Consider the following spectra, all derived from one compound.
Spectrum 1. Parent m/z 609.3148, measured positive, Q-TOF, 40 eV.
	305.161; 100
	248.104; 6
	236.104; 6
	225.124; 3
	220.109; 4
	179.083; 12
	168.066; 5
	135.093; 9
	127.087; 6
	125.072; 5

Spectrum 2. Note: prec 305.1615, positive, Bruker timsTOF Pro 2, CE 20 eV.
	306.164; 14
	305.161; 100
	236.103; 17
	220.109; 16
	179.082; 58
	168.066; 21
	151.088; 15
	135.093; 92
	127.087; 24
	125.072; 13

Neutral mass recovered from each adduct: 304.1538 from 609.3148 as [2M+H]+, 304.1542 from 305.1615 as [M+H]+.
{"formula": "C15H20N4O3", "fragments": "from the [2M+H]+ precursor, 305.161 C15H21N4O3+; 248.104 C12H14N3O3+; 179.083 C9H11N2O2+; 135.093 C8H11N2+; 127.087 C6H11N2O+", "smiles": "O=C(C1CCCOC1c1cn[nH]c1)N1CC(=O)N(C2CC2)C1"}
